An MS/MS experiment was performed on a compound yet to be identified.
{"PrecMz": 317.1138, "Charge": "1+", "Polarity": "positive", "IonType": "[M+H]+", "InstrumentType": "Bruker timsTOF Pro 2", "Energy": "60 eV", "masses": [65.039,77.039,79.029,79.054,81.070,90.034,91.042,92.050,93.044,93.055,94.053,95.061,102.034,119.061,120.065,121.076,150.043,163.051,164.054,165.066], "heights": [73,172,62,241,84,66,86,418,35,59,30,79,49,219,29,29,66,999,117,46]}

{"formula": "C16H16N2O5", "smiles": "Cn1c(=O)oc2cc(NC(=O)C3CC=CCC3C(=O)O)ccc21"}
